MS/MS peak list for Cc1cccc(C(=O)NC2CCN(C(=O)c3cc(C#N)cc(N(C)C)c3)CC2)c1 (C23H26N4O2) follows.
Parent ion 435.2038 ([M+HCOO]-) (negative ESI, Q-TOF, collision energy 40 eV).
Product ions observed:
133.066 9
134.062 31
145.077 6
160.076 9
188.082 17
188.107 30
200.083 2
241.109 8
254.130 4
387.186 9
389.199 100
